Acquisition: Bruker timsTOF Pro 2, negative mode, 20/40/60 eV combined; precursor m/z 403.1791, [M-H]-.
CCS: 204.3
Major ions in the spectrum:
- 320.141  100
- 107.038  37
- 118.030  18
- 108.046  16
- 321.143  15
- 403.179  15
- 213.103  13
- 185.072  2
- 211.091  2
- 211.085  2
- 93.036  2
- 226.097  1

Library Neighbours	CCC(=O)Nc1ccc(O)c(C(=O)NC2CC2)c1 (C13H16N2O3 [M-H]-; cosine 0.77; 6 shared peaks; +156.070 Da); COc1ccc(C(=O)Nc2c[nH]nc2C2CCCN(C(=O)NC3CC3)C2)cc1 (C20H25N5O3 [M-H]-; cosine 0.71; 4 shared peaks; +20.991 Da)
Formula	C23H24N4O3
Smiles	O=C(Nc1cccc(C(=O)N2CCCCC2c2nc3ccccc3o2)c1)NC1CC1
